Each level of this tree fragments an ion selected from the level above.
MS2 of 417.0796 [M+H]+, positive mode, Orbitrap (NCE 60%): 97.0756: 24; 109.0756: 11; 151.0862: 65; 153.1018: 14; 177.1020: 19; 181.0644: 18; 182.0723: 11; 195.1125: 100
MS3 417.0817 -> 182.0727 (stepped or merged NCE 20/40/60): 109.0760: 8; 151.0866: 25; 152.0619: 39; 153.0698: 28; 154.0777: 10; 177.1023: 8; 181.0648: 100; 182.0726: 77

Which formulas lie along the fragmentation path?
C20H22BrN2O3+ -(C7H12BrN2O2)-> C13H10O+
1. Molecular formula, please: C20H21BrN2O3
2. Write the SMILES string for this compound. CC(=O)c1c(C)nn(CC(O)COc2ccc3cc(Br)ccc3c2)c1C
